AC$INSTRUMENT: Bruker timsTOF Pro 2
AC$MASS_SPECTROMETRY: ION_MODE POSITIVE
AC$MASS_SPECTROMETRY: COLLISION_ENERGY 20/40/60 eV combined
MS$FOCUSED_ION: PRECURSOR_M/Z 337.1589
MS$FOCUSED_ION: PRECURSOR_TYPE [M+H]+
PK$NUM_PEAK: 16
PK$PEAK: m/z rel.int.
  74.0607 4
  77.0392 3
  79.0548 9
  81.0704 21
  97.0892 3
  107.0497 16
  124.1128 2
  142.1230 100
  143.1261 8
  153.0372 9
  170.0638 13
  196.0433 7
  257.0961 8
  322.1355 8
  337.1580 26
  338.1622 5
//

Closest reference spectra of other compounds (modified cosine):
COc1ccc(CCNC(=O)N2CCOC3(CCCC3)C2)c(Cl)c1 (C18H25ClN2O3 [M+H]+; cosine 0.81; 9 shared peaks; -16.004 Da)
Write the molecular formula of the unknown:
C17H24N2O3S
State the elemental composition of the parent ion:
C17H25N2O3S+
Major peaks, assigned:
170.0638 C8H12NOS+, 142.1230 C8H16NO+, 107.0497 C7H7O+, 81.0704 C6H9+, 79.0548 C6H7+
Identify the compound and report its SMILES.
CS(=O)c1ccc(CNC(=O)N2CCOC3(CCCC3)C2)cc1
Assigned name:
N-[(4-methanesulfinylphenyl)methyl]-6-oxa-9-azaspiro[4.5]decane-9-carboxamide
